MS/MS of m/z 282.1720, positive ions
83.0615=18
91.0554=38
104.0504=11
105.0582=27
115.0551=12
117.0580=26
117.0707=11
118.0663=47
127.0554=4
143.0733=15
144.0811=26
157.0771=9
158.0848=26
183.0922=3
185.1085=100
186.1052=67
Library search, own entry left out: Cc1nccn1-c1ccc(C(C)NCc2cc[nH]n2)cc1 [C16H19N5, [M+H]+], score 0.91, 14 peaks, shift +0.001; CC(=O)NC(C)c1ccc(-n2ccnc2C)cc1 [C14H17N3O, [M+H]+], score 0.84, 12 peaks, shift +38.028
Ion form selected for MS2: [M+H]+
Mass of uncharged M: 281.1640
So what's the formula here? C16H19N5
Identify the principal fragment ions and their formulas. 186.1052 C11H12N3+; 185.1085 C12H13N2+; 118.0663 C8H8N+
Resolved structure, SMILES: Cc1nccn1-c1ccc(C(C)NCc2ncc[nH]2)cc1
MS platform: Bruker timsTOF Pro 2
Energy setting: 60 eV
CCS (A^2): 170.0
